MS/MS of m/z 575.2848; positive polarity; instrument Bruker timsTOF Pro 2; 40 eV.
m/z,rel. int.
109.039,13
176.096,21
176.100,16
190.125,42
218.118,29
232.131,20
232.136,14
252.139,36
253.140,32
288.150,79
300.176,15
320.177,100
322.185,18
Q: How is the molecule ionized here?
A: [2M+H]+
Q: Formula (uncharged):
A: C14H17N5O2
Q: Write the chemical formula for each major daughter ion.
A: 218.118 C13H16NO2+
Q: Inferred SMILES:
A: O=C(Nc1cccc(Cc2nn[nH]n2)c1)C1CCCCO1
